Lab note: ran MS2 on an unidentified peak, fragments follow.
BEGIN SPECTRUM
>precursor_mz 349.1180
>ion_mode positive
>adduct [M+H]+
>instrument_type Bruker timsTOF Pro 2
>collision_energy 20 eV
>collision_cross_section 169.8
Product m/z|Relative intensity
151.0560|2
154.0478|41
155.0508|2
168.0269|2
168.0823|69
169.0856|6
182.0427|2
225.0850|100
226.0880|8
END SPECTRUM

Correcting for [M+H]+, the parent compound comes out at 349.1180 - 1.0073 = 348.1107 Da.
How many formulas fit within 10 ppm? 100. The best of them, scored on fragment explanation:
C10H14F2N8O4 +0.3 ppm, 100%
C15H17ClN6O2 +1.6 ppm, 100%
C14H17N6O3P +2.2 ppm, 100%
C15H16F4N2O3 +2.9 ppm, 100%
Fragment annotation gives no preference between C15H16F4N2O3 and C10H14F2N8O4; C15H16F4N2O3 is the formula (+2.9 ppm, RDBE 7).
Proposed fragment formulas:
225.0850 C8H12F3N2O2+, loss of C7H5FO
168.0823 C9H11FNO+, loss of C6H6F3NO2
154.0478 C5H7F3NO+, loss of C10H10FNO2
Rough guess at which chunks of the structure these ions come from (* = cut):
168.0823 *N1CCOc2cccc(F)c2C1
154.0478 *C(C)(C)NC(=O)C(F)(F)F
Annotation: CC(C)(NC(=O)C(F)(F)F)C(=O)N1CCOc2cccc(F)c2C1, C15H16F4N2O3
